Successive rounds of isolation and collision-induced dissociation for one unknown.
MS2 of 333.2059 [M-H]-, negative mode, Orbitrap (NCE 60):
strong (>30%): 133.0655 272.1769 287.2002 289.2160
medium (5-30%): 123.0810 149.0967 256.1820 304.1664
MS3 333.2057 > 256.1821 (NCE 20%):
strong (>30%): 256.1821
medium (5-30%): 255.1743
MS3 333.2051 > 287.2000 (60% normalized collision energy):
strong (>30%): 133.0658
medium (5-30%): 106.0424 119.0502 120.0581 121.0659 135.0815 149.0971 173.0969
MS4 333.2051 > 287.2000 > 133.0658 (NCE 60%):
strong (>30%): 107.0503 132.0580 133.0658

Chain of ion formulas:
C20H29O4- -(C2H5O3)-> C18H24O-
C20H29O4- -(CH2O2)-> C19H27O2- -(C10H18O)-> C9H9O-
FORMULA: C20H30O4
CLASS: Organoheterocyclic compounds > Naphthofurans
SMILES: C1(=O)C=C2C(C)C3CCC4C(C)(C)CCC(O)C4(C)C3CC2(O)O1
